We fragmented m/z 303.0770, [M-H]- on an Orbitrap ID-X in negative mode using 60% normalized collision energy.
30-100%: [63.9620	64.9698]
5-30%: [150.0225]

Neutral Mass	304.0841
Formula	C10H16N4O5S
Precursor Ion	C10H15N4O5S-
Fragments	150.0225 C4H8NO3S-; 64.9698 HO2S-; 63.9620 O2S-
Smiles	Cn1nccc1C(NS(=O)(=O)N1CCOCC1)C(=O)O
